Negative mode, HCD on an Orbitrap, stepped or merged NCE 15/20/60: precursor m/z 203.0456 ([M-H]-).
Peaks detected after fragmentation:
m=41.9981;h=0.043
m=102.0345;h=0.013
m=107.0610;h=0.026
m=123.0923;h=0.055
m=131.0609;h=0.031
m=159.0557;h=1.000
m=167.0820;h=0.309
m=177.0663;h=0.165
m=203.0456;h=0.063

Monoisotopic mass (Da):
204.0535
What's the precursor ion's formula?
C10H7N2O3-
Main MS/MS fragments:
159.0557 C9H7N2O-; 131.0609 C8H7N2-; 41.9981 CNO-
NEUTRAL_LOSSES:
CO2 (carbon dioxide) to 159.0557
Formula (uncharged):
C10H8N2O3
Number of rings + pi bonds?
8
Structural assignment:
O=C(O)Cn1cnc2ccccc2c1=O
